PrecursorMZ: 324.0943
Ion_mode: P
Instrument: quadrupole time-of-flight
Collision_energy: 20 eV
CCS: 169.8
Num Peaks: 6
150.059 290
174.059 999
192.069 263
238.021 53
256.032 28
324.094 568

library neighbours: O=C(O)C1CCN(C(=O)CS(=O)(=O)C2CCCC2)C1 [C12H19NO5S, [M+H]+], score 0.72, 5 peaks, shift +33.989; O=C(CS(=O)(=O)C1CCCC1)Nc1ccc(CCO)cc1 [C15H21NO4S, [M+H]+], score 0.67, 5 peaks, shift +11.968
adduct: [M+H]+
formula: C12H21NO5S2
name: 2-(cyclopentanesulfonyl)-1-(3-methanesulfonylpyrrolidin-1-yl)ethan-1-one
smiles: CS(=O)(=O)C1CCN(C(=O)CS(=O)(=O)C2CCCC2)C1
